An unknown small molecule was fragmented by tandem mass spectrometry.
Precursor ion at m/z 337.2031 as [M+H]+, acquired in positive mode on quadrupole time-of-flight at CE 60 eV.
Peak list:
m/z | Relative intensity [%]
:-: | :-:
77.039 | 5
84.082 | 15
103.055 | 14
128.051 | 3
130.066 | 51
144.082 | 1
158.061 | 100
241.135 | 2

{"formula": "C20H24N4O", "groups": "amide; benzene ring; indole; pyrrolidine; pyrazole", "smiles": "Cc1cc(C)n(CC2CCCN2C(=O)c2c(C)[nH]c3ccccc23)n1"}
